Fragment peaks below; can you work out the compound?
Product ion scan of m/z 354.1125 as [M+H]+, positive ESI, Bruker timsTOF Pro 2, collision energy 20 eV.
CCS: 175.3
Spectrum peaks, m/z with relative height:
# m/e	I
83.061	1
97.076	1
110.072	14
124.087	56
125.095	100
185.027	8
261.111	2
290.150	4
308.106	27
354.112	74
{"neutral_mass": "353.1045", "precursor_ion": "C15H20N3O5S+", "neutral_losses": "CH2O2 (formic acid (or H2O + CO)) to 308.106", "formula": "C15H19N3O5S", "smiles": "CCN(c1cnn(C)c1)S(=O)(=O)c1cc(CC(=O)O)ccc1OC"}
